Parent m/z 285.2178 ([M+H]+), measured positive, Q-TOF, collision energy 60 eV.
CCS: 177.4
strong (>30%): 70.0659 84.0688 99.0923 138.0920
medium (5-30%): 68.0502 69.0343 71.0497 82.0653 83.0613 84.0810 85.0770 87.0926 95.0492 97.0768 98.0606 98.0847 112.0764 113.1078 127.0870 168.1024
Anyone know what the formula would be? C15H28N2O3
Substructure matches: amide, alcohol, tertiary amine, piperazine
Can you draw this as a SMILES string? CC(C)(C)C(O)CN1CCN(C(=O)C2CCOC2)CC1
